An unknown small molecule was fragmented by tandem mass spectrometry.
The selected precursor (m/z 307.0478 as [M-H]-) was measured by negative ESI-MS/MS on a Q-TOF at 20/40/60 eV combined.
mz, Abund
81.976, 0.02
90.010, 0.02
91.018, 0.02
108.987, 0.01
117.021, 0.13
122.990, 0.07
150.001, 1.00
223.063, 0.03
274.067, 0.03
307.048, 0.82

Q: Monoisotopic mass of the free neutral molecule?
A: 308.0543
Q: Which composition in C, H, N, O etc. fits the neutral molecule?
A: C13H10F2N4OS
Q: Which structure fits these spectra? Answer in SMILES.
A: O(c1ccc(CSc2ncnc3[nH]cnc23)cc1)C(F)F
